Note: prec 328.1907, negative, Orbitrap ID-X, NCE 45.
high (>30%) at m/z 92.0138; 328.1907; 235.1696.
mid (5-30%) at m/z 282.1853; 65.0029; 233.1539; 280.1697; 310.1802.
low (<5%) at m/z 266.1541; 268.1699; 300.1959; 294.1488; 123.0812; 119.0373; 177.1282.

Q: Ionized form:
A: [M-H]-
Q: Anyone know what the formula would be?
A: C20H27NO3
Q: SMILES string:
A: CC12CCC3C(CCC45OC4C(O)=C(C#N)CC35C)C1CCC2O
Q: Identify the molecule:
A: Trilostane
